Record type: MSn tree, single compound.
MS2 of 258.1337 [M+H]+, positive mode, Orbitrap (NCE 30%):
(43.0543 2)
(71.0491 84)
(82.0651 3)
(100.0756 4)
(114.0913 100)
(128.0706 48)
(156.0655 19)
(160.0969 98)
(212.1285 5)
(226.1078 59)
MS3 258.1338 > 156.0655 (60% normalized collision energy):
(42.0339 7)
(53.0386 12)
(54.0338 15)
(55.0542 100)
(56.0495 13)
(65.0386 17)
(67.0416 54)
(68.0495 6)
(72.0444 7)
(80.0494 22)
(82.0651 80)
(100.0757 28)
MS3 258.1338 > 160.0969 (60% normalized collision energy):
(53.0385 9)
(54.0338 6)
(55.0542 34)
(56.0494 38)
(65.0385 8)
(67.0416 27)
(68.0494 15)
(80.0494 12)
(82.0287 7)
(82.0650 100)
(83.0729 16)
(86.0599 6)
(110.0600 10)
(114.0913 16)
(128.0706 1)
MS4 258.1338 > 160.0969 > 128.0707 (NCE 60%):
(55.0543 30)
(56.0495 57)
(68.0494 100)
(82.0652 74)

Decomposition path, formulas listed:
C12H20NO5+ -(C5H10O2)-> C7H10NO3+
C12H20NO5+ -(C5H6O2)-> C7H14NO3+ -(CH4O)-> C6H10NO2+
formula	C12H19NO5
smiles	COCC1(C(=O)O)CCCN1C(=O)C1CCCO1
